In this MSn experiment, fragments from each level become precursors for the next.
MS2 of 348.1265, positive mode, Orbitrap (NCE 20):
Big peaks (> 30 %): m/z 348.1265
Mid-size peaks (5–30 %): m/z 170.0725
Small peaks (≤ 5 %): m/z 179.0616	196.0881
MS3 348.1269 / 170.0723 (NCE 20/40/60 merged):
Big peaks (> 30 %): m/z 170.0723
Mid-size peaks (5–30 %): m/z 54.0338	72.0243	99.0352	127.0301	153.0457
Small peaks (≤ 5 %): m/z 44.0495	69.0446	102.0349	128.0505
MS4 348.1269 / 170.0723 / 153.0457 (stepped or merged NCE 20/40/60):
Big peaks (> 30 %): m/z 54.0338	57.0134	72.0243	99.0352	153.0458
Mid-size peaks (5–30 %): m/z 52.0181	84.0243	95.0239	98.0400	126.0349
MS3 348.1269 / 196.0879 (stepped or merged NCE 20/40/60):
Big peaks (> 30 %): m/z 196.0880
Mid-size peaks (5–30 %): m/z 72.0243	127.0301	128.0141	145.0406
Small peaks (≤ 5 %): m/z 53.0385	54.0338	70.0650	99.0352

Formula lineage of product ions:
C16H16F2N5O2+, minus C9H7FN2O gives C7H9FN3O+, minus H3N gives C7H6FN2O+
C16H16F2N5O2+, minus C7H5FN2O gives C9H11FN3O+
Adduct	[M+H]+
Formula	C16H15F2N5O2
Smiles	Cc1nc(N2CCN(c3nc4ccc(F)cc4o3)CC2)[nH]c(=O)c1F
Name	5-fluoro-2-[4-(6-fluoro-1,3-benzoxazol-2-yl)piperazin-1-yl]-6-methyl-3,4-dihydropyrimidin-4-one
